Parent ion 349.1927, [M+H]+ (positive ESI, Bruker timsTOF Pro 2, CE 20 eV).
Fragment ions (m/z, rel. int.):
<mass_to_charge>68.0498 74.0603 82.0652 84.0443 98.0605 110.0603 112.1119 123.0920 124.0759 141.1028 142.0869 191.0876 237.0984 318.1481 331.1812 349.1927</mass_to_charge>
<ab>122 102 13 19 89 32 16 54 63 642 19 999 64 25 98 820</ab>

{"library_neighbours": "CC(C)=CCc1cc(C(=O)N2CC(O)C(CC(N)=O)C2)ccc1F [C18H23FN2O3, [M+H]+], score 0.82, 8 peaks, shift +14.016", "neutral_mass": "348.1849", "candidate_formulas": "C19H25FN2O3 (+1.4 ppm), C14H29ClN6S (-2.5 ppm), C22H24N2O2 (+4.7 ppm), C16H26F6O (-9.7 ppm), C11H26F2N4O6 (+9.7 ppm); 40 CHNOPSFCl formulas within 10 ppm", "formula": "C19H25FN2O3", "smiles": "CNC(=O)CC1CN(C(=O)c2ccc(F)c(CC=C(C)C)c2)CC1O"}
